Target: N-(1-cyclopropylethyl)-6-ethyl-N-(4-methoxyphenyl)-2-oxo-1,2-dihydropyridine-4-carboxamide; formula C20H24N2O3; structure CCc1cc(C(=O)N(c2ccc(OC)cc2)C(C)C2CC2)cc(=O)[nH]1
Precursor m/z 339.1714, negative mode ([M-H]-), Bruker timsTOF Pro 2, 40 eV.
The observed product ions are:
#Mass, rel_int, label
121.0532, 100, C7H7NO-
134.0256, 10, C7H4NO2-
213.0807, 13, 
255.0745, 11, 
270.0999, 28, C15H14N2O3-
271.1142, 8, 
324.1514, 11, C19H20N2O3-
339.1700, 13, C20H23N2O3-
CCS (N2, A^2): 189.2
